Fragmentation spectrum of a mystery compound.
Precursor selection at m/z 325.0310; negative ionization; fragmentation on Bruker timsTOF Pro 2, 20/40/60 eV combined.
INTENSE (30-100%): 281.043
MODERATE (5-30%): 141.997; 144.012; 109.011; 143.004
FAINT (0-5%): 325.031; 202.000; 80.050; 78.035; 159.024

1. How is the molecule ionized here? [M-H]-
2. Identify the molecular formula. C13H14N2O4S2
3. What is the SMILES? Cn1cc(S(=O)(=O)N2CCc3sccc3C2)cc1C(=O)O
